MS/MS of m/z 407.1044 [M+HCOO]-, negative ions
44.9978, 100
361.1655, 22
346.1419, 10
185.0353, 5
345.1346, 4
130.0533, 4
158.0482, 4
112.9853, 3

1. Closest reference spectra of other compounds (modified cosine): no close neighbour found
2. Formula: C17H14N8S
3. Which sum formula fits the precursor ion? C18H15N8O2S-
4. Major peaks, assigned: 130.0533 C8H6N2-
5. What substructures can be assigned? benzene ring; pyrazole
6. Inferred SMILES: Cn1cc(-c2ccc3nnc(Sc4ccc5nn(C)cc5c4)n3n2)cn1
7. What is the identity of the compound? c-Met inhibitor 1
8. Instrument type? Orbitrap ID-X, MSn scans merged into one pseudo-MS2
9. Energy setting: stepped or merged NCE 15/20/40/60
